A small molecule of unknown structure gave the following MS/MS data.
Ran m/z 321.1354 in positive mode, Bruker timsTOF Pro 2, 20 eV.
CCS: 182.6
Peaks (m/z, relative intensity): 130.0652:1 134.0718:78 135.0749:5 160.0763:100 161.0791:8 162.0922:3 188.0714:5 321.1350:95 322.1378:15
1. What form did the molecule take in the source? [M+H]+
2. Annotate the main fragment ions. 188.0714 C11H10NO2+, 162.0922 C10H12NO+, 160.0763 C10H10NO+, 134.0718 C7H8N3+
3. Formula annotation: C18H16N4O2
4. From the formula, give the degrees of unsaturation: 13
5. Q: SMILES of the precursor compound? COc1cccc2[nH]cc(CC(=O)Nc3cccc4cn[nH]c34)c12
